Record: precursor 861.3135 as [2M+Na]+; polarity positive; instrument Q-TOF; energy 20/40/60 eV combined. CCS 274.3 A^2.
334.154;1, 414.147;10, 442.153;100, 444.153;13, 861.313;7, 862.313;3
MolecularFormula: C19H25N5O4S. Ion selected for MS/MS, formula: C38H50N10NaO8S2+.
